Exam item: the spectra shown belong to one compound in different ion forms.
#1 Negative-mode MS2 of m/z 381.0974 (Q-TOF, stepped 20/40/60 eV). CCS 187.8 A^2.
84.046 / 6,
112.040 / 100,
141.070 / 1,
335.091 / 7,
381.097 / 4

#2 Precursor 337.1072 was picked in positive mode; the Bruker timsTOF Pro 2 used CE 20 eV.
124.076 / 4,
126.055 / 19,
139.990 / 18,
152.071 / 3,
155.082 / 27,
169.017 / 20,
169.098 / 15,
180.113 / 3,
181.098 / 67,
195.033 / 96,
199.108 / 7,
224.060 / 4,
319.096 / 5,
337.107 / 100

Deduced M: 336.0992 from 381.0974 as [M+HCOO]-; 336.0999 from 337.1072 as [M+H]+.
formula	C15H17ClN4O3
fragments	from the [M+H]+ precursor, 195.033 C9H8ClN2O+, 181.098 C9H13N2O2+, 169.017 C7H6ClN2O+, 155.082 C7H11N2O2+, 126.055 C6H8NO2+
smiles	CNC(=O)C1CC(=O)N(C2CN(C(=O)c3ccc(Cl)cn3)C2)C1
